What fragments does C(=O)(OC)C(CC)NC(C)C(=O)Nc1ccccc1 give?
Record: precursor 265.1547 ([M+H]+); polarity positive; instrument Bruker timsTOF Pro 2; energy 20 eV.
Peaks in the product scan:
m/e;intensity;annotation
84.0815;0.19;C5H10N+
116.1077;0.03;C6H14NO+
144.1024;1.00;C7H14NO2+
205.1341;0.10;C12H17N2O+
CCS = 166.3
